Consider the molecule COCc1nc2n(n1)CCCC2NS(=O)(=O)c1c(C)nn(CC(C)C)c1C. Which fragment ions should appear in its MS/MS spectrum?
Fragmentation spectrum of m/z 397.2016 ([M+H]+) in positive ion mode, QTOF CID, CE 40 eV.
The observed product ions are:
134.0717:25 136.0876:58 149.1080:9 151.0985:38 151.1231:13 159.0230:36 166.0982:70 213.0440:13 213.0693:10 215.0856:100 217.0833:6 365.1763:27
